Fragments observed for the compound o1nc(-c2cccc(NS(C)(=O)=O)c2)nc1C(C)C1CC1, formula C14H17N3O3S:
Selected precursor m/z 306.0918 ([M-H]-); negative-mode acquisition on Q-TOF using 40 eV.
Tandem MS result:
strong (>30%): 137.072 [C7H9N2O-]
medium (5-30%): 209.026 130.041 [C7H4N3-] 136.076 131.049
weak (<5%): 132.056 [C7H6N3-] 227.106 [C13H13N3O-] 118.053 91.030 [C5H3N2-] 228.114 [C13H14N3O-] 208.019 [C8H6N3O2S-]
Collision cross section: 181.2
